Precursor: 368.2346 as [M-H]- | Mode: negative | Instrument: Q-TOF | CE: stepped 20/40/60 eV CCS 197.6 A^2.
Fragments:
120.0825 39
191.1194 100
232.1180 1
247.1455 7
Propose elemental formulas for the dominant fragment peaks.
247.1455 C14H19N2O2-; 191.1194 C11H15N2O-; 120.0825 C8H10N-
Interpret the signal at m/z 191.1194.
C11H15N2O-
Elemental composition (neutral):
C22H31N3O2
Equivalents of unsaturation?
9
Q: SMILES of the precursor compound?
c1(C)ccc(C)cc1NC(=O)CN(C)C(=O)NC12CC3CC(CC(C3)C1)C2
